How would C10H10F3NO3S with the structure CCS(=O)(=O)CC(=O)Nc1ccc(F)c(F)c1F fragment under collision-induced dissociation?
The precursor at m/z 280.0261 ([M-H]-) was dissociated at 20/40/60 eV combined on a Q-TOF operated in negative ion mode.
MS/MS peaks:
63.963 218 O2S-
77.979 51 CH2O2S-
78.987 999 CH3O2S-
107.018 695 C3H7O2S-
132.996 42 C4H5O3S-
146.022 22 C6H3F3N-
167.019 55
172.002 73 C7HF3NO-
260.020 143 C10H8F2NO3S-
280.027 138 C10H9F3NO3S-
CCS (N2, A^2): 152.5
